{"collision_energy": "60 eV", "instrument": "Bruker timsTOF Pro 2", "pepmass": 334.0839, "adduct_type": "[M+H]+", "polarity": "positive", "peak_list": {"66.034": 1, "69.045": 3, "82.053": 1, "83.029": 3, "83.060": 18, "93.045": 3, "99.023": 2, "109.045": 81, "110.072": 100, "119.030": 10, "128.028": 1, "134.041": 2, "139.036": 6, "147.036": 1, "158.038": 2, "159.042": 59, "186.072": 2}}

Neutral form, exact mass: 333.0759
What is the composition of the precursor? C13H15F3N3O2S+
MS2 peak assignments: 159.042 C8H6F3+, 119.030 C8H4F+, 110.072 C5H8N3+, 109.045 C7H6F+, 93.045 C5H5N2+, 83.060 C4H7N2+
Q: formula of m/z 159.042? C8H6F3+
Precursor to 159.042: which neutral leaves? C5H9N3O2S
Elemental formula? C13H14F3N3O2S
What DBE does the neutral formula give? 7
Detected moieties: aniline nitrogen, sulfonamide, benzene ring, pyrazole, trifluoromethyl
Record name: N-(1,3-dimethyl-1H-pyrazol-5-yl)-1-[2-(trifluoromethyl)phenyl]methanesulfonamide
Can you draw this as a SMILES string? c1ccc(C(F)(F)F)c(CS(=O)(=O)Nc2cc(C)nn2C)c1
